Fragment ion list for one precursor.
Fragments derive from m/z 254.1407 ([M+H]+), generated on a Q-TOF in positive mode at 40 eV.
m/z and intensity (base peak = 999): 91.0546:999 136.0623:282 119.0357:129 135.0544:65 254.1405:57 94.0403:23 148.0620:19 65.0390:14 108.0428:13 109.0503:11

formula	C14H15N5
smiles	c1ccc(CCCNc2ncnc3[nH]cnc23)cc1
